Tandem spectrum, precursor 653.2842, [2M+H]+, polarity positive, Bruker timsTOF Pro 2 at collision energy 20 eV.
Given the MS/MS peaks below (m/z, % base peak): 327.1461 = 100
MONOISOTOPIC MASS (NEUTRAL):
326.1379
Elemental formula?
C17H18N4O3
